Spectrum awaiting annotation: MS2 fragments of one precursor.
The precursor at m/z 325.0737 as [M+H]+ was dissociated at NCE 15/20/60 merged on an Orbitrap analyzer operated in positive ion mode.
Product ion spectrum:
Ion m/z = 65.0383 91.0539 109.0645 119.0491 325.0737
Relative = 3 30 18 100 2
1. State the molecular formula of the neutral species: C18H13ClN2O2
2. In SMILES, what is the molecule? Cc1ccc(C(=O)Oc2cc(Cl)nnc2-c2ccccc2)cc1
